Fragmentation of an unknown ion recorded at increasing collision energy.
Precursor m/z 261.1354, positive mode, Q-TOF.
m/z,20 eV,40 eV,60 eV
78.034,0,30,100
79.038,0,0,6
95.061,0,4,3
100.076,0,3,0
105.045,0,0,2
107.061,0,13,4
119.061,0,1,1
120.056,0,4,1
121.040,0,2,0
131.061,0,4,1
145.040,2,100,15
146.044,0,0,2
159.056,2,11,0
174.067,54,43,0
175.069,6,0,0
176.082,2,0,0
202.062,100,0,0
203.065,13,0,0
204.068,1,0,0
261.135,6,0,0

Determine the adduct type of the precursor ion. [M+H]+. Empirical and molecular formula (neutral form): C13H16N4O2. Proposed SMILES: CC(C)NC(=O)CNc1cc(=O)n2ccccc2n1.
